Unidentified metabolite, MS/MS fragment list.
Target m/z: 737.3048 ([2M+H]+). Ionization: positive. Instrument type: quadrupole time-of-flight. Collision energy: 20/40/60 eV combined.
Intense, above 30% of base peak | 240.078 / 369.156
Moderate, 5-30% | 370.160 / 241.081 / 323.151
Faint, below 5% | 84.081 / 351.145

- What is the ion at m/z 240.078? C13H10N3O2+
- Diagnostic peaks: 84.081 = tetrahydropyridinium (piperidine type)
- Molecular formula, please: C19H20N4O4
- What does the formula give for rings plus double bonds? 12
- In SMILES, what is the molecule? Cc1nccc(C(=O)Nc2cccc(C(=O)N3CCCCC3C(=O)O)c2)n1
